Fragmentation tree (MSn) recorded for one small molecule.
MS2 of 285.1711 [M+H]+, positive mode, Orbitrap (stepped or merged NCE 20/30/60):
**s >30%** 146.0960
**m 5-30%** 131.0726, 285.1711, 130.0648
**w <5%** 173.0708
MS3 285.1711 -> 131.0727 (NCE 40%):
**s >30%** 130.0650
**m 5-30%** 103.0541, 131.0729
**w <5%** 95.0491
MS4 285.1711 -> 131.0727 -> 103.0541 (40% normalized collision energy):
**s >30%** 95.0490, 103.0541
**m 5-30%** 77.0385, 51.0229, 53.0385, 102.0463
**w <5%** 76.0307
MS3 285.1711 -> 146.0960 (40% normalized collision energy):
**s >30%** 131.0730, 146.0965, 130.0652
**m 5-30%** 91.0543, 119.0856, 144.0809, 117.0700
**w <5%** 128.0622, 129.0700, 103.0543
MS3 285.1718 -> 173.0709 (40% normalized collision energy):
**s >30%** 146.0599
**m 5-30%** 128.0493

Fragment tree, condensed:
C16H21N4O+ -(C7H12N3O)-> C9H9N+ -(CH2N)-> C8H7+
C16H21N4O+ -(C6H9N3O)-> C10H12N+
FORMULA	C16H20N4O
SMILES	Cc1ccc2c(c1)N(Cc1nnc3n1CCOCC3)CC2
